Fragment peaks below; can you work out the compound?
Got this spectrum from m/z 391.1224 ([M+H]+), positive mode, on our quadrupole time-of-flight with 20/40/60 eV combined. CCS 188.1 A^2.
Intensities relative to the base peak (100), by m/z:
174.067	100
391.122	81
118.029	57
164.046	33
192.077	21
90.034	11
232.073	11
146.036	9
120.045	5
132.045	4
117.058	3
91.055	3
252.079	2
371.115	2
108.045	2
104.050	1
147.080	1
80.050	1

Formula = C18H16F2N4O4
Smiles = CCn1nnc2cc(C(=O)OCC(=O)Nc3ccccc3OC(F)F)ccc21
